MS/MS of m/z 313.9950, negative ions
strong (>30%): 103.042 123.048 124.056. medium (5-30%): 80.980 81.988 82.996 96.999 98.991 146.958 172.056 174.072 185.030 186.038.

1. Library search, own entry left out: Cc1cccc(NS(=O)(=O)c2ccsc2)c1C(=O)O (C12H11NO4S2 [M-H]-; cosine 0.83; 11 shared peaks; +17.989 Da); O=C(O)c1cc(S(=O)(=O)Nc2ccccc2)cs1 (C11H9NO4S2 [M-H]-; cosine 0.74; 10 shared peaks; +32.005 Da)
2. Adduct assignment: [M-H]-
3. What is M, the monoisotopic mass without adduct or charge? 315.0035
4. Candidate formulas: C7H2F5N5O4 (-1.3 ppm), C13H9ClF2NO2P (-1.5 ppm), C12H10FNO4S2 (-4.0 ppm); 39 CHNOPSFCl formulas within 5 ppm
5. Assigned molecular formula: C12H10FNO4S2
6. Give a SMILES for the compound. c1(S(=O)(=O)Nc2c(F)ccc(C)c2C(=O)O)ccsc1
7. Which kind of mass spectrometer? Orbitrap ID-X
8. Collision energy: 60% (normalized)
